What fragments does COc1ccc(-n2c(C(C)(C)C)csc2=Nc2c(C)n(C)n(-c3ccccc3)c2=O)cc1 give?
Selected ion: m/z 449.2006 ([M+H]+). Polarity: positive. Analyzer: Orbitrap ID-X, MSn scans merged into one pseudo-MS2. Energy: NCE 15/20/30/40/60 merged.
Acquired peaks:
tall (> 30 %): 393.1373 [C21H21N4O2S+]	449.2003 [C25H29N4O2S+]
medium (5–30 %): 56.0494	121.0647
short (≤ 5 %): 149.0598	175.0869 [C10H11N2O+]	180.0481	192.0481	201.1026	214.0979	245.0750 [C13H13N2OS+]	378.1155 [C20H18N4O2S+]
